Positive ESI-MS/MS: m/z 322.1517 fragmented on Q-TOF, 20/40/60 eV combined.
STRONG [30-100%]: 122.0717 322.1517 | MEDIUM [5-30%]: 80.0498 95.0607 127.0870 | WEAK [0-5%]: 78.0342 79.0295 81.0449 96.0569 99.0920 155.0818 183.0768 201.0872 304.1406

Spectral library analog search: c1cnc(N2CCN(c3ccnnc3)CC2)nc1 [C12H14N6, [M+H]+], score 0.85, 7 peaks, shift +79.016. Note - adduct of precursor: [M+H]+. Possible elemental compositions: C14H19N5O4 (+2.2 ppm), C13H24ClN3O4 (-3.5 ppm), C16H26Cl2FN (+5.6 ppm); 30 CHNOPSFCl formulas within 10 ppm. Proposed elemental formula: C14H19N5O4. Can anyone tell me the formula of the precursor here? C14H20N5O4+. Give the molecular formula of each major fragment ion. 127.0870 C6H11N2O+, 122.0717 C6H8N3+, 96.0569 C4H6N3+, 95.0607 C5H7N2+, 80.0498 C5H6N+. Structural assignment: CCN1CCN(CC(=O)OCCNc2ncccn2)C(=O)C1=O.
